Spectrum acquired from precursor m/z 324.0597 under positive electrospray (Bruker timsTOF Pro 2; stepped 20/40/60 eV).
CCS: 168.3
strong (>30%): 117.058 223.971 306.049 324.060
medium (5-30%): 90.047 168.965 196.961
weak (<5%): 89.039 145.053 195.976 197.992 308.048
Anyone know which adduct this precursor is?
[M+H]+
Neutral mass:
323.0521
Ion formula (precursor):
C15H19BrNO2+
Determine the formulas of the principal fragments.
306.049 C15H17BrNO+, 223.971 C9H7BrNO+, 168.965 C7H6Br+, 117.058 C8H7N+, 90.047 C7H6+
Calculated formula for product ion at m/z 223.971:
C9H7BrNO+
What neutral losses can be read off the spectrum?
H2O (water) to 306.049
Give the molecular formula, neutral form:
C15H18BrNO2
Rings/DBs:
7
Moieties:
amide; alcohol; benzene ring; aryl bromide
SMILES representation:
C1c2ccc(Br)cc2CN1C(=O)C1CCCC(O)C1
